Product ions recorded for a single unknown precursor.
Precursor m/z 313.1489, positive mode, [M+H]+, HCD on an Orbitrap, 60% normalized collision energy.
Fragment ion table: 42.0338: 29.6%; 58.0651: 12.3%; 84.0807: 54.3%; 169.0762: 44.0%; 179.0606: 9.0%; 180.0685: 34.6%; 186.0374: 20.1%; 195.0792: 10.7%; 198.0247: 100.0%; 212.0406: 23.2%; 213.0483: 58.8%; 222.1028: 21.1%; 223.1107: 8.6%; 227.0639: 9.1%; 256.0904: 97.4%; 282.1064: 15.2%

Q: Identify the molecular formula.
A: C17H20N4S
Q: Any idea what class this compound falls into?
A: Organoheterocyclic compounds > Benzodiazepines
Q: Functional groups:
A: tertiary amine; aniline nitrogen; benzene ring; piperazine; thiophene
Q: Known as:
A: olanzapine
Q: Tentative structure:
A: Cc1cc2c(s1)Nc1ccccc1N=C2N1CCN(C)CC1
